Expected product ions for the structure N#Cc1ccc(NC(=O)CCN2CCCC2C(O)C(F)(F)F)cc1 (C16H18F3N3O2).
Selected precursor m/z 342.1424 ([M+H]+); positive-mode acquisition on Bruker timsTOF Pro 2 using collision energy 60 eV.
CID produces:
```text
68.0496|4
77.0198|4
82.0655|8
83.0732|60
85.0451|4
95.0294|5
105.0512|2
115.0359|20
117.0464|3
125.0216|5
135.0424|8
164.0690|4
182.0795|100
```
